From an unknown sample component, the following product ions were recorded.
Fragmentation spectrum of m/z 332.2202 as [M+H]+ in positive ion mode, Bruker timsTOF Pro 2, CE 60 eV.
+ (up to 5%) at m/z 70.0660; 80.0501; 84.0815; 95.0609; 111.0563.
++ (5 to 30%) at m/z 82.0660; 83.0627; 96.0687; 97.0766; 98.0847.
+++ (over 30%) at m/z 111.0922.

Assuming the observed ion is [M+H]+, M is 332.2202 - 1.0073 = 331.2129 Da.
For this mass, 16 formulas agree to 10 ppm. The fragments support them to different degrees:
C13H26FN7O2 -0.8 ppm, 89%
C14H30N5O2P -2.4 ppm, 89%
C16H25N7O +2.6 ppm, 89%
C15H30ClN5O -2.9 ppm, 89%
C15H29N3O5 +6.6 ppm, 89%
Candidates C16H25N7O and C15H29N3O5 share identical fragment coverage; final call C16H25N7O (+2.6 ppm, RDBE 8).
Fragment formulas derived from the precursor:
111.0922 C6H11N2+, loss of C10H15N5O
98.0847 C5H10N2+, loss of C11H16N5O
97.0766 C5H9N2+, loss of C11H17N5O
96.0687 C5H8N2+, loss of C11H18N5O
82.0660 C5H8N+, loss of C11H18N6O
Identified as C1CC1c1noc(C2CN(Cc3nnc(CC)n3C)CCN2C)n1 (molecular formula C16H25N7O).
